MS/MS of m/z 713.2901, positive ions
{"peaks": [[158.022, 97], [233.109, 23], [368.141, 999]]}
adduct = [2M+Na]+
neutral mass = 345.1511
formula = C18H23N3O2S
smiles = CC(C)c1csc(C2CCCN(C(=O)Cn3ccccc3=O)C2)n1
name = 1-(2-oxo-2-{3-[4-(propan-2-yl)-1,3-thiazol-2-yl]piperidin-1-yl}ethyl)-1,2-dihydropyridin-2-one
instrument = Bruker timsTOF Pro 2
collision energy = 60 eV
ccs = 255.7
